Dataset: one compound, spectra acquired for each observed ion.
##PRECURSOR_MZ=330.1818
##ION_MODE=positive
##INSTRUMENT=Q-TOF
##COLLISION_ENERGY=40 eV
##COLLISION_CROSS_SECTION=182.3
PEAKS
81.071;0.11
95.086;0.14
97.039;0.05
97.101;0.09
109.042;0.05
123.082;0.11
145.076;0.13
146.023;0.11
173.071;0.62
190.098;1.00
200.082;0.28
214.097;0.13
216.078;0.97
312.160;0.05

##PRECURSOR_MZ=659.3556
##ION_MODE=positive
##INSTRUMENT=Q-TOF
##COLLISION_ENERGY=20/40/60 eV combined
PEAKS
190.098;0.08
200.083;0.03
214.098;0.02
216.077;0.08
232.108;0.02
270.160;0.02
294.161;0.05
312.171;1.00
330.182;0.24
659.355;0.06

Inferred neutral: 329.1745 from 330.1818 as [M+H]+; 329.1742 from 659.3556 as [2M+H]+
Which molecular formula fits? C18H23N3O3. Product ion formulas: from the [2M+H]+ precursor, 330.182 C18H24N3O3+; 312.171 C18H22N3O2+; 294.161 C18H20N3O+; 216.077 C11H10N3O2+; 190.098 C10H12N3O+. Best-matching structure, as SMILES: Cc1c[nH]c(=O)n1-c1cccc(NC(=O)CC2(O)CCCCC2)c1.
